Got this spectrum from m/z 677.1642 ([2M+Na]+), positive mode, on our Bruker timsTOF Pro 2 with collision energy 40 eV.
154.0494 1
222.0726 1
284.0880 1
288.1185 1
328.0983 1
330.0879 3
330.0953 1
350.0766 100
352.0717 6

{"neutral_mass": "327.0874", "formula": "C15H18ClNO5", "fragments": "350.0766 C15H18ClNNaO5+", "smiles": "CCC(Oc1ccccc1Cl)C(=O)N1CCOC(C(=O)O)C1"}
